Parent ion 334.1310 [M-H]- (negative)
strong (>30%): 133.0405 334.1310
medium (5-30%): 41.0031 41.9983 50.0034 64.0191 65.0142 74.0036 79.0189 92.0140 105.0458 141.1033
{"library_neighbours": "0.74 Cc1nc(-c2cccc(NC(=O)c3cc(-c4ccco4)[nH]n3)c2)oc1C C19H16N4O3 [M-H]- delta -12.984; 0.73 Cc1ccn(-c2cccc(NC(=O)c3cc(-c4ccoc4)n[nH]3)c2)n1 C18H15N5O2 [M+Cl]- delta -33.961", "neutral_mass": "335.1382", "formula": "C18H17N5O2", "groups": "amide, benzene ring, furan, pyrazole", "smiles": "c1c(C(=O)Nc2ccc3cnn(C(C)C)c3c2)n[nH]c1-c1ccco1", "instrument": "Orbitrap ID-X, MSn scans merged into one pseudo-MS2", "collision_energy": "stepped or merged NCE 20/40/45/60"}
